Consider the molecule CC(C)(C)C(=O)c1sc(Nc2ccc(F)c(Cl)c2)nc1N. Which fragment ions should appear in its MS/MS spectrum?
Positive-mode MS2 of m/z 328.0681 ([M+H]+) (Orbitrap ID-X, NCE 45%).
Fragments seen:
	57.0697 ... 88 [C4H9+]
	89.0165 ... 6
	117.0115 ... 18
	140.0527 ... 14 [C7H10NS+]
	169.0429 ... 3 [C7H9N2OS+]
	171.0120 ... 6
	173.0742 ... 4
	243.0027 ... 100
	244.0106 ... 31 [C9H8ClFN3S+]
	295.0344 ... 5 [C13H11ClFN3S+]
	313.0446 ... 5 [C13H13ClFN3OS+]
	328.0682 ... 23 [C14H16ClFN3OS+]
